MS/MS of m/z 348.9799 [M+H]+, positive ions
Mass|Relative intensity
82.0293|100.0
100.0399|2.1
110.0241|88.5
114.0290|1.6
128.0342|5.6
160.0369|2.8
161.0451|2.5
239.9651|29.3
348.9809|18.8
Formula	C12H8BrF3N2O2
Fragments	110.0241 C5H4NO2+, 82.0293 C4H4NO+
Smiles	O=C(Cc1ccon1)Nc1cc(C(F)(F)F)ccc1Br
Instrument	Bruker timsTOF Pro 2
Collision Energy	20/40/60 eV combined
Ccs	164.5
